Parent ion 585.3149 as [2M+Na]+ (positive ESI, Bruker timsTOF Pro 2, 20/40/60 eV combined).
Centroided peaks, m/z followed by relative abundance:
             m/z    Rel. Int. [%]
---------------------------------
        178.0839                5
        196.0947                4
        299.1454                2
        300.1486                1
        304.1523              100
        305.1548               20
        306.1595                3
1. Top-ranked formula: C15H23NO4
2. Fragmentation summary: 304.1523 C15H23NNaO4+; 196.0947 C8H15NNaO3+; 178.0839 C8H13NNaO2+
3. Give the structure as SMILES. O=C(O)CCN(C(=O)C1CC=CCC1)C1CCOCC1
4. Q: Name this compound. 3-[1-(cyclohex-3-en-1-yl)-N-(oxan-4-yl)formamido]propanoic acid
